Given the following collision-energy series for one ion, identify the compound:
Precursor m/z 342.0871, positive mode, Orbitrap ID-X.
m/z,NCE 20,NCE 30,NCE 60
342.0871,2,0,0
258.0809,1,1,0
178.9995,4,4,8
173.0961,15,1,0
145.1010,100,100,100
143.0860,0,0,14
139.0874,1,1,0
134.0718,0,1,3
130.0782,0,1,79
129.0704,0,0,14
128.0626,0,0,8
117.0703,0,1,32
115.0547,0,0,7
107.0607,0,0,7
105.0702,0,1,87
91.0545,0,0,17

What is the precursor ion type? [M+H]+. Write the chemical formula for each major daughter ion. 173.0961 C12H13O+; 145.1010 C11H13+; 143.0860 C11H11+; 129.0704 C10H9+; 117.0703 C9H9+; 105.0702 C8H9+; 91.0545 C7H7+. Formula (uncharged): C15H14F3N3OS. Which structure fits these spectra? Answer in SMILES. Cc1cc(C)cc(C2(C(=O)Nc3nnc(C(F)(F)F)s3)CC2)c1.
